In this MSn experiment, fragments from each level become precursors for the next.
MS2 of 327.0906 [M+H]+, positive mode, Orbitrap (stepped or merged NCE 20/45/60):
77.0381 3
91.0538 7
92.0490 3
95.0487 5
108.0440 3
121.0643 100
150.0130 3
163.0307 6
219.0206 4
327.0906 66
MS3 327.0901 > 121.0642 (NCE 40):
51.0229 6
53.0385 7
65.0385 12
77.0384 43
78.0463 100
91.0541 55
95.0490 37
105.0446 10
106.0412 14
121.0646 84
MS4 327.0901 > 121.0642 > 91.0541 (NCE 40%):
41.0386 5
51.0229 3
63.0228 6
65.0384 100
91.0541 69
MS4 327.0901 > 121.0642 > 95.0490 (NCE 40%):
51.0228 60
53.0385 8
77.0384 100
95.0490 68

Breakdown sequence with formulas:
C16H15N4O2S+ -(C8H6N4OS)-> C8H9O+ -(CH2O)-> C7H7+
C16H15N4O2S+ -(C8H6N4OS)-> C8H9O+ -(C2H2)-> C6H7O+
Elemental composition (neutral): C16H14N4O2S. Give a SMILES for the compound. c1coc(C)c1-c1nnc2sc(Cc3ccc(OC)cc3)nn12.
